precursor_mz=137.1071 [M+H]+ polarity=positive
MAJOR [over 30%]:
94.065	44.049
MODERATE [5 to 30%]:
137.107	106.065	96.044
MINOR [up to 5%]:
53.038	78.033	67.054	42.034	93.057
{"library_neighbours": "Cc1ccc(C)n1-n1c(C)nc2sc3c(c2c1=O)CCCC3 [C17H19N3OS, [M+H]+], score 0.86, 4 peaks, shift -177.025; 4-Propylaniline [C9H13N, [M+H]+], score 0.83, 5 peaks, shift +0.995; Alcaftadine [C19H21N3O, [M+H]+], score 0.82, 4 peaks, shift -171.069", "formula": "C8H12N2", "fragments": "106.065 C7H8N+; 94.065 C6H8N+; 44.049 C2H6N+", "class": "Organic nitrogen compounds > Organonitrogen compounds > Amines", "np_class": "Alkaloids; Nicotinic acid alkaloids", "name": "betahistine", "smiles": "CNCCc1ccccn1", "reported_from": "Caenorhabditis elegans", "instrument": "Orbitrap ID-X", "collision_energy": "stepped or merged NCE 20/30/60"}
